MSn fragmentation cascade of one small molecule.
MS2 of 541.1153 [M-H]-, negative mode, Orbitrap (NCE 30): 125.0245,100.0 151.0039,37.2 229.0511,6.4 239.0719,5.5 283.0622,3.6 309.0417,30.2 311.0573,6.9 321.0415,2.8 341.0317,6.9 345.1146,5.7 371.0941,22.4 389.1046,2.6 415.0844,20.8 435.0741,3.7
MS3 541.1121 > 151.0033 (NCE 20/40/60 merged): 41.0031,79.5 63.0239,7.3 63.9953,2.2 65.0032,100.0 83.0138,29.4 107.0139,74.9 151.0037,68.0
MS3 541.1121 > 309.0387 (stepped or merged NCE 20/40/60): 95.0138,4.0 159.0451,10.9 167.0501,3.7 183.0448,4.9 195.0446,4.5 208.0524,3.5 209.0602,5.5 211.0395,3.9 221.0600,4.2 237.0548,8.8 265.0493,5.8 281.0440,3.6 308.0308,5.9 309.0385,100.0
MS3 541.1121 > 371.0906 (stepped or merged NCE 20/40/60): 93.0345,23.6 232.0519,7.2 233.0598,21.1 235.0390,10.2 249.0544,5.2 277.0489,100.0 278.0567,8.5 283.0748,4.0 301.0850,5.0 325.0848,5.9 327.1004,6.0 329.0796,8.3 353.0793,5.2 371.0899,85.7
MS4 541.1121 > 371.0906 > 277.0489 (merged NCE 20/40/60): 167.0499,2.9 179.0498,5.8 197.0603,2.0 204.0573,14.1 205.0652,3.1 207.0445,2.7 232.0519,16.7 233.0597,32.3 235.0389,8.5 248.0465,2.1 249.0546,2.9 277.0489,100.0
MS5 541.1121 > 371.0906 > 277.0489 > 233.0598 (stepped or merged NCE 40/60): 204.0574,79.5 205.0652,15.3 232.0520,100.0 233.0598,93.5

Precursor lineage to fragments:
C30H21O10- -(C23H18O6)-> C7H3O4-
C30H21O10- -(C13H12O4)-> C17H9O6-
C30H21O10- -(C7H6O5)-> C23H15O5- -(C6H6O)-> C17H9O4- -(CO2)-> C16H9O2-
- Which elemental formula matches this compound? C30H22O10
- What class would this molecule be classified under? Flavonoids / Biflavonoids and polyflavonoids
- Natural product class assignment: Shikimates and Phenylpropanoids > Flavonoids > Flavanones
- Structure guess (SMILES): c1cc(O)ccc1C1Oc2cc(O)cc(O)c2C(=O)C1C1C(=O)c2c(O)cc(O)cc2OC1c1ccc(O)cc1
- Detected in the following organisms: Stellera chamaejasme, Wikstroemia sikokiana, Diphysa robinioides, Diphysa americana and others
